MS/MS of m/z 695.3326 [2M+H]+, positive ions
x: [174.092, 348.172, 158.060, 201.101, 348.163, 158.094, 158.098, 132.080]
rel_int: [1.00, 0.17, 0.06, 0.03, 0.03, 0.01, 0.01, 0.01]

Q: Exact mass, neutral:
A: 347.1634
Q: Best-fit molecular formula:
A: C21H21N3O2
Q: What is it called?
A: 1-methyl-N-[1-(2-oxo-1,2,3,4-tetrahydroquinolin-6-yl)ethyl]-1H-indole-2-carboxamide
Q: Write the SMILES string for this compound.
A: CC(NC(=O)c1cc2ccccc2n1C)c1ccc2c(c1)CCC(=O)N2
Q: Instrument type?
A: Bruker timsTOF Pro 2
Q: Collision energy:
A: 20/40/60 eV combined
Q: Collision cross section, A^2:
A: 272.4
